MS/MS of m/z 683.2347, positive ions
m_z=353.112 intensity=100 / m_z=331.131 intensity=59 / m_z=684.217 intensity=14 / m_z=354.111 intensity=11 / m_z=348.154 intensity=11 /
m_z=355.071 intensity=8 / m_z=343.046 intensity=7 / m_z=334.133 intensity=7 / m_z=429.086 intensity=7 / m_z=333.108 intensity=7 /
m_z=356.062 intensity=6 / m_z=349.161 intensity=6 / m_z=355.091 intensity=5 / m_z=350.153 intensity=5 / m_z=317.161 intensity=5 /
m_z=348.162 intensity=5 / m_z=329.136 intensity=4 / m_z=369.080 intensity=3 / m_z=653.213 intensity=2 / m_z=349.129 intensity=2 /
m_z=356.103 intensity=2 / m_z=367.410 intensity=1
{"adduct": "[2M+Na]+", "formula": "C12H21F3N2O3S", "instrument": "Bruker timsTOF Pro 2", "collision_energy": "20 eV", "ccs": "241.2"}
